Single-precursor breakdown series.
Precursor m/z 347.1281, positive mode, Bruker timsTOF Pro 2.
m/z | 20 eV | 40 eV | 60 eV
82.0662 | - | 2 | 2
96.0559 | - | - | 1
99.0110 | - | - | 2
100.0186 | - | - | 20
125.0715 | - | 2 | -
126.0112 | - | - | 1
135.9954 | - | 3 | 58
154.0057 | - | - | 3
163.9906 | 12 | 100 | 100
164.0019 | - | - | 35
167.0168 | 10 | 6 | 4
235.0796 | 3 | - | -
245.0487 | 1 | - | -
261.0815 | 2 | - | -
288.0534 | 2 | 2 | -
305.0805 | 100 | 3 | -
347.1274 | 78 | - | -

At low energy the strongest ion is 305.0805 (C14H14ClN4O2+), but at high energy 163.9906 (C8H3ClNO+) outgrows it.
- Selected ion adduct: [M+H]+
- For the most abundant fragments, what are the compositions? 305.0805 C14H14ClN4O2+; 163.9906 C8H3ClNO+; 135.9954 C7H3ClN+; 100.0186 C7H2N+
- Which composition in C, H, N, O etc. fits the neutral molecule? C17H19ClN4O2
- Structure, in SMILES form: CC(C)N1C(=O)NC2CN(C(=O)c3cc(C#N)ccc3Cl)CCC21
